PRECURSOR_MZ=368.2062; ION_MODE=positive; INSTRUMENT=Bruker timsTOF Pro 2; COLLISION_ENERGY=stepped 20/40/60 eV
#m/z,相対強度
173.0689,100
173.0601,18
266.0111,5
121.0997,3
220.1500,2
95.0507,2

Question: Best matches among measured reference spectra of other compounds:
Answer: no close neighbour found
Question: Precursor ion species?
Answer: [M+Na]+
Question: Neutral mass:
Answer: 345.2165
Question: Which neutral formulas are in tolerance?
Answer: C18H27N5O2 (+1.5 ppm), C17H32ClN3O2 (-3.8 ppm), C10H28FN7O5 (+9.8 ppm); 19 CHNOPSFCl formulas within 10 ppm
Question: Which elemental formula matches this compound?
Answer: C18H27N5O2
Question: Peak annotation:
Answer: 173.0689 C8H10N2NaO+
Question: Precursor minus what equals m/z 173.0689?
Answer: C10H17N3O
Question: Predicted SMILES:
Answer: CCn1cc(C2OCCCC2NCc2ccc(C(=O)N(C)C)[nH]2)cn1
